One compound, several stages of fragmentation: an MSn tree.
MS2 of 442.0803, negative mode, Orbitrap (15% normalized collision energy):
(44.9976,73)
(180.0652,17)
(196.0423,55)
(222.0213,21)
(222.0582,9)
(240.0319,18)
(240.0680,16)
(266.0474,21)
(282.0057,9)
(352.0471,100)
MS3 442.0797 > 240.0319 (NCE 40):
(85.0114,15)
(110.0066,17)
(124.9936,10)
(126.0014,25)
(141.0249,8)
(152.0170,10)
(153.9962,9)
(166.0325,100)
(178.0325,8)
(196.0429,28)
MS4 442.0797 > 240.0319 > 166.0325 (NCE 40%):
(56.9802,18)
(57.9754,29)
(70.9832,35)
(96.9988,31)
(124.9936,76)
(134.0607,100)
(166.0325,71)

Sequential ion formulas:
C18H20NO10S- -(C8H10O6)-> C10H10NO4S- -(C2H2O3)-> C8H8NOS-
Adduct: [M+HCOO]-
Formula: C17H19NO8S
Smiles: Cc1oc(=O)oc1COC(=O)C1=C(C2CCCO2)SC2C(C(C)O)C(=O)N12
